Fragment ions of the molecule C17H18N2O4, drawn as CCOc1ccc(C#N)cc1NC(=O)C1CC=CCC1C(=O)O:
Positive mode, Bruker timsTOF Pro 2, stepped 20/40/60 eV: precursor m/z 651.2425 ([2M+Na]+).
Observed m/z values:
m/e	intensity	ion
337.1162	100	C17H18N2NaO4+
185.0691	15	C9H10N2NaO+
651.2458	5
152.1082	3
175.0375	2	C8H8NaO3+
